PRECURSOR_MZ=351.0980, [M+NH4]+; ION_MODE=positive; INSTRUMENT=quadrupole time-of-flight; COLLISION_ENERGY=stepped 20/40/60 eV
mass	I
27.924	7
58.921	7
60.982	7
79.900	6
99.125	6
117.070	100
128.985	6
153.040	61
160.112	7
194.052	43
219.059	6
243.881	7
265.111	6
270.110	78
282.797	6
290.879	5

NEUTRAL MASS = 333.0635
PRECURSOR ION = C17H17F2N2O2S+
FRAGMENTS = 117.070 C9H9+
FORMULA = C17H13F2NO2S
RDBE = 11
GROUPS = aniline nitrogen, sulfonamide, benzene ring, aryl fluoride, alkyne
SMILES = C#Cc1cc(F)c(NS(=O)(=O)c2ccc3c(c2)CCC3)c(F)c1
NAME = N-(4-ethynyl-2,6-difluorophenyl)-2,3-dihydro-1H-indene-5-sulfonamide
